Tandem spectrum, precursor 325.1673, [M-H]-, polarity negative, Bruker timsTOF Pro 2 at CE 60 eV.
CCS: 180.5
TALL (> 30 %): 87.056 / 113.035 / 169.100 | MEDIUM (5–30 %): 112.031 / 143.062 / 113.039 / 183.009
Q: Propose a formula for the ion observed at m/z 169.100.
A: C8H13N2O2-
Q: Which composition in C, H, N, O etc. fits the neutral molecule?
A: C18H22N4O2
Q: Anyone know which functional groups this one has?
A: amide, lactam, benzene ring, pyrazole
Q: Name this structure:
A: N-methyl-2-(2-oxopiperidin-1-yl)-N-[(5-phenyl-1H-pyrazol-3-yl)methyl]acetamide
Q: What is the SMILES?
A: CN(Cc1cc(-c2ccccc2)[nH]n1)C(=O)CN1CCCCC1=O
